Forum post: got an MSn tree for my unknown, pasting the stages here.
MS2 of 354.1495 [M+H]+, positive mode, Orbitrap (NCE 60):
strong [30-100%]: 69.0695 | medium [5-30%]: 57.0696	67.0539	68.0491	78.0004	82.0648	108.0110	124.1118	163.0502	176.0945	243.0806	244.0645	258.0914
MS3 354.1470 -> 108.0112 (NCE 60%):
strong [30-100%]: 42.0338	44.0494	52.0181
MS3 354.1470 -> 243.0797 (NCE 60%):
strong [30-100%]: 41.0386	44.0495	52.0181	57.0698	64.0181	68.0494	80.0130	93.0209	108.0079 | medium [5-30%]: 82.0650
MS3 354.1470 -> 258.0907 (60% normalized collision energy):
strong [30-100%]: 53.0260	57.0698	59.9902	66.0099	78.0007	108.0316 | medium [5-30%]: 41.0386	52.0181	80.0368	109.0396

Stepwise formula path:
C16H24N3O4S+ -(C14H18N2O2)-> C2H6NO2S+
C16H24N3O4S+ -(C6H8O)-> C10H16N3O3S+
1. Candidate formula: C16H23N3O4S
2. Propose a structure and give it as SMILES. CCCCN(C)S(=O)(=O)c1cc(-c2nnc(C3CCCC3)o2)co1
